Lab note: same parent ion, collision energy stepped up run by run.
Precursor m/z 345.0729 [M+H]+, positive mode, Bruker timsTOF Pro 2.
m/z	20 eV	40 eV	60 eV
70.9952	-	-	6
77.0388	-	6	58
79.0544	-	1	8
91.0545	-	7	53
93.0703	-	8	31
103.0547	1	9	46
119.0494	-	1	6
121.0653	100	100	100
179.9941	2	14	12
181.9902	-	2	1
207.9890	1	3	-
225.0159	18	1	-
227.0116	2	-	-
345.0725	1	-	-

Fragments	225.0159 C9H9N2OS2+; 179.9941 C8H6NS2+; 121.0653 C8H9O+; 103.0547 C8H7+; 93.0703 C7H9+; 91.0545 C7H7+; 77.0388 C6H5+
Formula	C17H16N2O2S2
Smiles	O=C(Cc1csc(-c2ccsc2)n1)NC1CCCc2occc21
